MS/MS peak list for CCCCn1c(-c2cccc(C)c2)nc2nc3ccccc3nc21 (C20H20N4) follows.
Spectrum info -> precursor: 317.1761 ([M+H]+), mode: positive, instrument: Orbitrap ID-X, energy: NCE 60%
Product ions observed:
117.0442 4
118.0646 7
144.0551 17
261.1132 100 "C16H13N4+"
